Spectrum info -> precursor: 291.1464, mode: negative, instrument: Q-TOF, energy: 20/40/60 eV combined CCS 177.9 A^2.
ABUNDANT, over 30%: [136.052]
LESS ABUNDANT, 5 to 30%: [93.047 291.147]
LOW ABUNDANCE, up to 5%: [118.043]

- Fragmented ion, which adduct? [M-H]-
- Composition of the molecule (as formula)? C14H20N4O3
- Propose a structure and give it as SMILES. CC1(C)CC(NC(=O)Nc2ccc(C(N)=O)nc2)CCO1
